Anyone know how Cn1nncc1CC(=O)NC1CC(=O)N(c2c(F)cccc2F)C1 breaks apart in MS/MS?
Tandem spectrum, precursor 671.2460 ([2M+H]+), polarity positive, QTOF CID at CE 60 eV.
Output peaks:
m/e | RA | ion
196.057 | 999 | C10H8F2NO+
113.072 | 239 | C5H9N2O+
141.077 | 60 | C5H9N4O+
195.073 | 39 | C10H9F2N2+
168.062 | 38 | C9H8F2N+
72.046 | 20 | C3H6NO+
